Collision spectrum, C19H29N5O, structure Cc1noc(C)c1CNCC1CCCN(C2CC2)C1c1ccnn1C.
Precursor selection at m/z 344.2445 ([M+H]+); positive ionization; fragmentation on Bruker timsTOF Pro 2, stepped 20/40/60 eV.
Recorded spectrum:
tall (> 30 %): 206.166 149.108 110.060
medium (5–30 %): 344.245 218.165 135.093 124.112 95.061 83.061 68.050
short (≤ 5 %): 287.186 235.192 139.087 136.113 121.076 96.081
CCS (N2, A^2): 180.2
